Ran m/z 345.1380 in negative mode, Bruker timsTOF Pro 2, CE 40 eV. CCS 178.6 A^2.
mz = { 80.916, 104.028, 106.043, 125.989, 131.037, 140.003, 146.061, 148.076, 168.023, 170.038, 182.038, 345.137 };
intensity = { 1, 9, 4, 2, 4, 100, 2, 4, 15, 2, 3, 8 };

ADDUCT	[M-H]-
CANDIDATE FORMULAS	C14H20F2N4O4 (0.0 ppm), C19H23ClN2O2 (+1.4 ppm), C9H23FN6O5S (+5.2 ppm), C12H20ClFN8O (+5.8 ppm); 69 CHNOPSFCl formulas within 10 ppm
FORMULA	C19H23ClN2O2
PRECURSOR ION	C19H22ClN2O2-
FRAGMENTS	182.038 C9H9ClNO-; 168.023 C8H7ClNO-; 148.076 C9H10NO-; 140.003 C7H5ClO-
RDBE	9
GROUPS	amide, phenol, tertiary amine, benzene ring, aryl chloride
SMILES	CC(c1ccccc1)N(C)C(=O)CN(C)Cc1cc(O)ccc1Cl
